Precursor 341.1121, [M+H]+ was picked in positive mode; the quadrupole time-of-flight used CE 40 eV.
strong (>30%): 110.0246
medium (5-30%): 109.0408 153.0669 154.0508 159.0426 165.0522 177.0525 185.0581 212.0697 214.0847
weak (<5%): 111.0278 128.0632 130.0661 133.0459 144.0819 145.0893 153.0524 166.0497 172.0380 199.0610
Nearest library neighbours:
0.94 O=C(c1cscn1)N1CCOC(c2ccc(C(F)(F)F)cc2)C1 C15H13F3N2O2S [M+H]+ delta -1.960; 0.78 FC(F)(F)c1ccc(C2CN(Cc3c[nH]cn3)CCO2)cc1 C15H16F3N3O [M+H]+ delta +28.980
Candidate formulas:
C14H20F3O4P (-0.9 ppm), C16H15F3N2O3 (+4.0 ppm), C11H16N8O3S (-5.2 ppm), C13H19ClF6O (+5.8 ppm), C21H15F3O (-7.9 ppm); 87 CHNOPSFCl formulas within 10 ppm
Deduce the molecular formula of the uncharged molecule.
C16H15F3N2O3
Structure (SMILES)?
c1(C)ocnc1C(=O)N1CCOC(c2ccc(C(F)(F)F)cc2)C1
